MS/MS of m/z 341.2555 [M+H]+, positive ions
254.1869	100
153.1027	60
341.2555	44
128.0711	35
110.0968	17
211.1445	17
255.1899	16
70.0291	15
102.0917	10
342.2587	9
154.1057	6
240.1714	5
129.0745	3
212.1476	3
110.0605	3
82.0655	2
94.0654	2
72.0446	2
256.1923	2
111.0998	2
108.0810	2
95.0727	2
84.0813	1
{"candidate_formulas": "C10H32N10OS (+0.3 ppm), C17H32N4O3 (+2.3 ppm), C15H34F2N4S (+2.9 ppm), C17H32F4N2 (-5.7 ppm), C12H30F2N8O (-8.3 ppm); 13 CHNOPSFCl formulas within 10 ppm", "formula": "C17H32N4O3", "neutral_losses": "C4H9NO (morpholine) to 254.1869", "rdbe": "4", "smiles": "CC1CN(C(=O)NCC2(N3CCOCC3)CCN(C)CC2)CCO1", "name": "2-methyl-N-{[1-methyl-4-(morpholin-4-yl)piperidin-4-yl]methyl}morpholine-4-carboxamide", "instrument": "Bruker timsTOF Pro 2", "collision_energy": "20/40/60 eV combined", "ccs": "183.9"}
